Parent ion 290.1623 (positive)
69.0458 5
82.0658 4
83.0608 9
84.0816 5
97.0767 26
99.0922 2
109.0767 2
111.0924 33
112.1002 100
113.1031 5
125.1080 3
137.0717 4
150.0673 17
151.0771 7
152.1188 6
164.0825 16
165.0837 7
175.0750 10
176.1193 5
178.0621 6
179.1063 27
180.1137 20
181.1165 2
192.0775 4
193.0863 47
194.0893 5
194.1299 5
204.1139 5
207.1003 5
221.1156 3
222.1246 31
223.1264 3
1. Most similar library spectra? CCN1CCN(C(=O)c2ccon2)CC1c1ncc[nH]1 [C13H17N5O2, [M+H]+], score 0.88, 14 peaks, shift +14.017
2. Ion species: [M+H]+
3. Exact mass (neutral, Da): 289.1539
4. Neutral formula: C14H19N5O2
5. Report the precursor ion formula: C14H20N5O2+
6. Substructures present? amide, tertiary amine, piperazine, imidazole
7. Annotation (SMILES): CCN1CCN(C(=O)c2cc(C)on2)CC1c1ncc[nH]1
8. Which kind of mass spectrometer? Bruker timsTOF Pro 2
9. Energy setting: 40 eV
10. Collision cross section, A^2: 164.3
